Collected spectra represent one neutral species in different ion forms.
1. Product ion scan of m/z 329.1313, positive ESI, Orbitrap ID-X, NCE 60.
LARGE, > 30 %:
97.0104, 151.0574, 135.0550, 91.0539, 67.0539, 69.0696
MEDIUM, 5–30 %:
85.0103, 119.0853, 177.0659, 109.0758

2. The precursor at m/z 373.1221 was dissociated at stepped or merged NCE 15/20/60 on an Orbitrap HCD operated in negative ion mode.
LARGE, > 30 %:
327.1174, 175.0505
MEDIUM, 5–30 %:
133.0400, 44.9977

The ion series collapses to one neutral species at 328.1240 from 329.1313 as [M+H]+; 328.1239 from 373.1221 as [M+HCOO]-.
MolecularFormula:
C18H20N2O2S
Major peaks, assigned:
from the [M+H]+ precursor, 151.0574 C9H11S+, 135.0550 C7H7N2O+, 97.0104 C5H5S+, 69.0696 C5H9+, 67.0539 C5H7+
Structural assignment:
CC(=O)Nc1cccc(NC(=O)C2(c3cccs3)CCCC2)c1
